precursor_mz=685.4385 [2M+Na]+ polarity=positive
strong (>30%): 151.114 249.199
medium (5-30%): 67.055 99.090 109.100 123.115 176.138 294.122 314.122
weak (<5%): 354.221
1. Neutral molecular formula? C19H29N3O2
2. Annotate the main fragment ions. 294.122 C15H17N3NaO2+, 151.114 C10H15O+, 109.100 C8H13+
3. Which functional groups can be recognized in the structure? amide, tertiary amine, piperazine
4. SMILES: CC(C)=CC1C(C(=O)N2CCN(Cc3cc(C)on3)CC2)C1(C)C
5. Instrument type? Bruker timsTOF Pro 2
6. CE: 60 eV
7. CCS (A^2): 267.2
